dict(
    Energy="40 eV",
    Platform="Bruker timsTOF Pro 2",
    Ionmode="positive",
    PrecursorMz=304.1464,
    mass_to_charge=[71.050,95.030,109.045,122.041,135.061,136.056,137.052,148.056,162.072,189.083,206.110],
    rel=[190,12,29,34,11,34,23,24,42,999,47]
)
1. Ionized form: [M+H]+
2. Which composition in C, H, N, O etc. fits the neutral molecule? C16H18FN3O2
3. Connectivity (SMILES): O=C(NCCc1ccn(-c2ccc(F)cc2)n1)C1CCCO1
